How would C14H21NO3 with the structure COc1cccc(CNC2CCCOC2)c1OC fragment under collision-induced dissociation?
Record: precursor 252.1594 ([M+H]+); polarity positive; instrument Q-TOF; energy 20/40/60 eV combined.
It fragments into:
mz_values = [252.160, 151.077, 136.053, 135.045, 121.066, 91.055, 77.039]
intensity_values = [6, 75, 100, 46, 3, 24, 3]
ion = ["C14H22NO3+", "C9H11O2+", "C8H8O2+", "C8H7O2+", "C8H9O+", "C7H7+", "C6H5+"]
